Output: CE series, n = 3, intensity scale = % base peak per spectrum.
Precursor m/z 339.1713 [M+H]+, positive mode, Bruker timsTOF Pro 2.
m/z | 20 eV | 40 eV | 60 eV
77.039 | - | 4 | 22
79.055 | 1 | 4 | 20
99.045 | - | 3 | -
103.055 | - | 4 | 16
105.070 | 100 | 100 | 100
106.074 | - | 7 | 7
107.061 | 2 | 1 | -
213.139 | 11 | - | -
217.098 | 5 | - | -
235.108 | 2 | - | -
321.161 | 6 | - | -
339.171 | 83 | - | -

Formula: C20H22N2O3
Smiles: Cc1ccccc1CN(Cc1ccccn1)C(=O)C1CC(C(=O)O)C1
Name: (1s,3s)-3-{[(2-methylphenyl)methyl][(pyridin-2-yl)methyl]carbamoyl}cyclobutane-1-carboxylic acid
